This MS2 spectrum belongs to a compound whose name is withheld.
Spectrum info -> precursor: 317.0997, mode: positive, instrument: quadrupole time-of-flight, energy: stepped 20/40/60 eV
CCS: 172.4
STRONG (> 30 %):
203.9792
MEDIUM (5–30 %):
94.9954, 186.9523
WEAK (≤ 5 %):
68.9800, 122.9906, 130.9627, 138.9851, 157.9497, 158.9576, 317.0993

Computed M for [M+H]+: 317.0997 - 1.0073 = 316.0924
Q: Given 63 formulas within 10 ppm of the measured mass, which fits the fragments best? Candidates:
C13H18ClFN4S -0.2 ppm, 95%
C13H20N2O3S2 +2.8 ppm, 100%
C15H19Cl2FN2 +4.7 ppm, 91%
The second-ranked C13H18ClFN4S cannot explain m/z 158.9576, whereas C13H20N2O3S2 assigns it as C5H3O2S2+.
Selected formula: C13H20N2O3S2 (error +2.8 ppm, RDBE 5).
Fragment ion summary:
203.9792 C6H6NO3S2+, loss of C7H15N
186.9523 C6H3O3S2+, loss of C7H18N2
158.9576 C5H3O2S2+, loss of C8H18N2O
122.9906 C6H3OS+, loss of C7H18N2O2S
94.9954 C5H3S+, loss of C8H18N2O3S
Substructure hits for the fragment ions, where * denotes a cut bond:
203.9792 *C(=O)c1cc(S(N)(=O)=O)c(C)s1
186.9523 *C(=O)c1cc(S(*)(=O)=O)c(C)s1
158.9576 *c1cc(S(*)(=O)=O)c(C)s1
122.9906 *C(=O)c1cc(*)c(C)s1
The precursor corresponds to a C13H20N2O3S2 species with structure Cc1sc(C(=O)N(CC(C)C)C2CC2)cc1S(N)(=O)=O.
